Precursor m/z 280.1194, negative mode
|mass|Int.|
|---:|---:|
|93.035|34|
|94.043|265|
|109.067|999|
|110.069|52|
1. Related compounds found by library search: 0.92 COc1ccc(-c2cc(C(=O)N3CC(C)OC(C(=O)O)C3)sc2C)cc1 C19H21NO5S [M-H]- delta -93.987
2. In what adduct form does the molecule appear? [M-H]-
3. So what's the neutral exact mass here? 281.1263
4. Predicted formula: C14H19NO5
5. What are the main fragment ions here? 109.067 C7H9O-, 94.043 C6H6O-, 93.035 C6H5O-
6. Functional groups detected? carboxylic acid, amide, morpholine, furan
7. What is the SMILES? CC(C)c1occc1C(=O)N1CCOC(CC(=O)O)C1
8. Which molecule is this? 2-{4-[2-(propan-2-yl)furan-3-carbonyl]morpholin-2-yl}acetic acid
9. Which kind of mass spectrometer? Bruker timsTOF Pro 2
10. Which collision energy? 60 eV
11. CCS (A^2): 170.9
